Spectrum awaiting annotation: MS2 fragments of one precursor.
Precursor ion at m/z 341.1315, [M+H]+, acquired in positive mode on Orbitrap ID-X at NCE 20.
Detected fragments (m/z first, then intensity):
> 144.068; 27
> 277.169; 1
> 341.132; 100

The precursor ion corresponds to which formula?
C19H21N2O2S+
Label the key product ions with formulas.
144.068 C9H8N2+
Can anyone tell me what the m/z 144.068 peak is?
C9H8N2+
What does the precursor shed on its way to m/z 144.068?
C10H13O2S
From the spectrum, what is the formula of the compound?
C19H20N2O2S
Can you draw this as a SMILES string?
Cc1cc(C)c(C)c(S(=O)(=O)Nc2cnc3ccccc3c2)c1C
